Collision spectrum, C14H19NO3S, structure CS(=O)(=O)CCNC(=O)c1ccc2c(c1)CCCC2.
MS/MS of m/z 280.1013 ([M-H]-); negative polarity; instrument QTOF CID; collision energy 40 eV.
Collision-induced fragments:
medium, 5-30%: 77.9785 [CH2O2S-] | large, 30-100%: 93.0018 [C2H5O2S-]	78.9863 [CH3O2S-]	63.9644 [O2S-]
Ion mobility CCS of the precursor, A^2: 171.5
